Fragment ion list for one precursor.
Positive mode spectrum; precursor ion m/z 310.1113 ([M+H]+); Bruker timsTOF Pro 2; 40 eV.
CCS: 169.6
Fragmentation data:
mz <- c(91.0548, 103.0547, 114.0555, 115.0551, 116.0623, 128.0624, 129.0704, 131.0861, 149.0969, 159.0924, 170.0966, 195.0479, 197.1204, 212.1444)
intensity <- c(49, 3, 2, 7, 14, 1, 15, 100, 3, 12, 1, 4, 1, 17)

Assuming [M+H]+, what neutral mass results? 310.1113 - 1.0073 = 309.1040 Da.
We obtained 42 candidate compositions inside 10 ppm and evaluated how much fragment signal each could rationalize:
C15H17ClFN3O -1.3 ppm, 98%
C15H19NO4S +1.8 ppm, 95%
C17H21Cl2N -3.5 ppm, 98%
C15H20ClN3S -8.5 ppm, 98%
Candidates C15H19NO4S and C17H21Cl2N explain the spectrum equally; C15H19NO4S is correct (+1.8 ppm, RDBE 7).
Subformula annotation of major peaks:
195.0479 C10H11O2S+, loss of C5H9NO2
131.0861 C10H11+, loss of C5H9NO4S
129.0704 C10H9+, loss of C5H11NO4S
116.0623 C9H8+, loss of C6H12NO4S
115.0551 C9H7+, loss of C6H13NO4S
91.0548 C7H7+, loss of C8H13NO4S; benzyl/tropylium
The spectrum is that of 1-(5,6,7,8-tetrahydronaphthalene-2-sulfonyl)pyrrolidine-3-carboxylic acid, C15H19NO4S, SMILES c12ccc(S(=O)(=O)N3CCC(C(=O)O)C3)cc1CCCC2.
